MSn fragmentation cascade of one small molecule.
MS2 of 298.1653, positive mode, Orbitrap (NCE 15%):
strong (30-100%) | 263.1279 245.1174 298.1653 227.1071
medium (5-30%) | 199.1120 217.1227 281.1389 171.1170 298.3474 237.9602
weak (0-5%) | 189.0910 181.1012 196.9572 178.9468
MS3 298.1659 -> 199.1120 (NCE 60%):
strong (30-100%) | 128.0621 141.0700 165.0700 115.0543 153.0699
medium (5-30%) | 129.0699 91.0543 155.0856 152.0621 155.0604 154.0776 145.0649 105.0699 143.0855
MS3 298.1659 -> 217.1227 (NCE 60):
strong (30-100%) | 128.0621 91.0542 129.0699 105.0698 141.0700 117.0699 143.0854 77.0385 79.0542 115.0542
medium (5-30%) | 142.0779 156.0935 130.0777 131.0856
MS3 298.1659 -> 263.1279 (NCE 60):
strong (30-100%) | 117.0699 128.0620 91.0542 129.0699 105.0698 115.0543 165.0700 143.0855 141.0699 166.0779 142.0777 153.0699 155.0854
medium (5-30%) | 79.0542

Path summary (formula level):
C15H24NO5+ -(CH9NO4)-> C14H15O+
C15H24NO5+ -(CH7NO3)-> C14H17O2+
C15H24NO5+ -(H5NO)-> C15H19O4+
By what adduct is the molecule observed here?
[M+NH4]+
Which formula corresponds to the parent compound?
C15H20O5
Identify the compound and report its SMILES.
C=C1C(=O)OC2C1C(O)CC1(C)C(O)CCC(C=O)C21
Natural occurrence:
Centaurea zuccariniana
